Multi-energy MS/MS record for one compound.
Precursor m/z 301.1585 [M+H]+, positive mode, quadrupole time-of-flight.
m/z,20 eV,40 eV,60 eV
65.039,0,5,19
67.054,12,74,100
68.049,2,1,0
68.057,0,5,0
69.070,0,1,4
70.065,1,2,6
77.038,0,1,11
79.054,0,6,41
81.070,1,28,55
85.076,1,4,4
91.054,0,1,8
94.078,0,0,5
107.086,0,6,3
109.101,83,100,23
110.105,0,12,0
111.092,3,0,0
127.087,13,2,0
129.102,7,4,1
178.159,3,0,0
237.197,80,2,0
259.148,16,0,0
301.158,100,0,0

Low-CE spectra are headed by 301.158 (C14H25N2O3S+); high-CE spectra are headed by 67.054 (C5H7+).
Fragment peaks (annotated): 259.148 C12H23N2O2S+, 127.087 C6H11N2O+, 109.101 C8H13+, 81.070 C6H9+, 79.054 C6H7+, 67.054 C5H7+, 65.039 C5H5+. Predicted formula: C14H24N2O3S. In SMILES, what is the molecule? CC(=O)NC1CCN(S(=O)(=O)CC23CCC(CC2)C3)C1.
